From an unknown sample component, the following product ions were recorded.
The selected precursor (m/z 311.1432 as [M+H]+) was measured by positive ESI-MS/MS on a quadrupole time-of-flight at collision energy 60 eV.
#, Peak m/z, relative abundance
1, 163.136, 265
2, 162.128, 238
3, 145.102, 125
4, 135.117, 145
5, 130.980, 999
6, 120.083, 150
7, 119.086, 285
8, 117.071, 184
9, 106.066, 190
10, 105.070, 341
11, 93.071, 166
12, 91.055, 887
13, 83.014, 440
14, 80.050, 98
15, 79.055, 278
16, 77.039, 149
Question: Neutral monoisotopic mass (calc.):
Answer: 310.1351
Question: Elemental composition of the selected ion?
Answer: C15H23N2O3S+
Question: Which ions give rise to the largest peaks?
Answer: 163.136 C11H17N+, 162.128 C11H16N+, 130.980 C4H3O3S+, 119.086 C9H11+, 117.071 C9H9+, 105.070 C8H9+, 93.071 C7H9+, 79.055 C6H7+
Question: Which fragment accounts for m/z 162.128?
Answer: C11H16N+
Question: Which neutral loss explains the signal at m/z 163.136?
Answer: C4H6NO3S
Question: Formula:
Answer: C15H22N2O3S
Question: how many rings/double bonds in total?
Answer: 6
Question: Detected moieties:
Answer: primary amine, sulfonamide, furan
Question: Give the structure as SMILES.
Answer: NC1(CNS(=O)(=O)c2ccco2)C2CC3CC(C2)CC1C3
Question: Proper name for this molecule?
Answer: N-[(2-aminoadamantan-2-yl)methyl]furan-2-sulfonamide
